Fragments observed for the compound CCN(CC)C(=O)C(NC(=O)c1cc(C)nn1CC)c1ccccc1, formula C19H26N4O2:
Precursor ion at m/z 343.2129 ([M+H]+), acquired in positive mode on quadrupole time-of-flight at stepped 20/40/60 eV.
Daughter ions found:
High:
242.129 [C14H16N3O+], 109.040 [C5H5N2O+]
Mid:
343.214 [C19H27N4O2+], 137.071 [C7H9N2O+], 132.045 [C8H6NO+], 106.066 [C7H8N+], 74.097 [C4H12N+]
Collision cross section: 191.8
